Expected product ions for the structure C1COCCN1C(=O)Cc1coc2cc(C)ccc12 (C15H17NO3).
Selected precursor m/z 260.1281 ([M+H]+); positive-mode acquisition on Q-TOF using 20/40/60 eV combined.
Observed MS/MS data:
[70.030, 7][C3H4NO+] [88.077, 57][C4H10NO+] [91.055, 12][C7H7+] [114.056, 36][C5H8NO2+] [115.055, 22][C9H7+] [117.071, 7][C9H9+] [145.066, 100][C10H9O+] [173.061, 5][C11H9O2+] [260.129, 74][C15H18NO3+]
